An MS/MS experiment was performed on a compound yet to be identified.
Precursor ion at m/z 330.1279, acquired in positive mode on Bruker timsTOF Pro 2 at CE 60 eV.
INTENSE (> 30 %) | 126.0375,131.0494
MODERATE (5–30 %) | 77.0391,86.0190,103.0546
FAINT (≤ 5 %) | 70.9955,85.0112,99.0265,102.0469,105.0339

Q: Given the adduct [M+H]+, what is the neutral mass? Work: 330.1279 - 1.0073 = 329.1206 Da.
Taking C17H19N3O2S from the 56 candidates at 10 ppm (+2.5 ppm error, RDBE 10).
Working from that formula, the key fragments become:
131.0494 C9H7O+, loss of C8H13N3OS
126.0375 C6H8NS+, loss of C11H12N2O2
103.0546 C8H7+, loss of C9H13N3O2S
77.0391 C6H5+, loss of C11H15N3O2S; phenyl
Substructure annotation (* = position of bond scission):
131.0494 *Cc1cc2ccccc2o1
126.0375 *Cc1nc(C)c(C)s1
The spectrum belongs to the C17H19N3O2S compound Cc1nc(CNC(=O)N(C)Cc2cc3ccccc3o2)sc1C.
Caveat: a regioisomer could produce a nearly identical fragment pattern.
